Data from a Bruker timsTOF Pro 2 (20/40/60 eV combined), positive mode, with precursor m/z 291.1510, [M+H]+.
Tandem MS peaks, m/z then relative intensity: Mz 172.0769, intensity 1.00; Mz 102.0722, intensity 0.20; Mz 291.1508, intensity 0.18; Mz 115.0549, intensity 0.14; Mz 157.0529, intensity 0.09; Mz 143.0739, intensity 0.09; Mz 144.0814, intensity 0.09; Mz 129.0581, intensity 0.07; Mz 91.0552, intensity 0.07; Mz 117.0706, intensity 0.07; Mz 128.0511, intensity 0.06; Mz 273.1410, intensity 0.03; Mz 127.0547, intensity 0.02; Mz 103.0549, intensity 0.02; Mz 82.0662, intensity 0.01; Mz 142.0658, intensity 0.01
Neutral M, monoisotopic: 290.1431. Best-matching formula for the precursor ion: C16H20FN2O2+. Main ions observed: 129.0581 C6H8FNO+; 128.0511 C6H7FNO+; 115.0549 C6H8FO+; 102.0722 C5H9FN+; 91.0552 C4H8FO+. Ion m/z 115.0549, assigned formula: C6H8FO+. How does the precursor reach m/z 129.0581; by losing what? C10H12NO. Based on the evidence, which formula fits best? C16H19FN2O2. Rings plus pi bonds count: 8. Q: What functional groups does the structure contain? amide; alcohol; nitrile; benzene ring; pyrrolidine. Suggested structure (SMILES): CC(C)(C#N)c1ccc(C(=O)N2CC(F)CC2CO)cc1.
